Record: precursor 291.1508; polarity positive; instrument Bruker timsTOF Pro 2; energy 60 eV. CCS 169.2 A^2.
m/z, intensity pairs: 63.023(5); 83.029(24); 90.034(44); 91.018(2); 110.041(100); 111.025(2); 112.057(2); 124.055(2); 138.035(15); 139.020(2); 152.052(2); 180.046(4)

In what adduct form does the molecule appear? [M+H-CH3OH]+. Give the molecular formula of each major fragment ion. 180.046 C9H7FNO2+; 138.035 C7H5FNO+; 110.041 C6H5FN+; 90.034 C6H4N+. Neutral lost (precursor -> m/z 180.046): C7H13N. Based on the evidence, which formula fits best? C17H23FN2O3. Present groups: amide, methoxy, benzene ring, aryl fluoride. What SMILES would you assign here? C1(NC(=O)c2ccc(F)c(NC(C)=O)c2)CC(C)(OC)C1(C)C. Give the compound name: 3-acetamido-4-fluoro-N-(3-methoxy-2,2,3-trimethylcyclobutyl)benzamide.
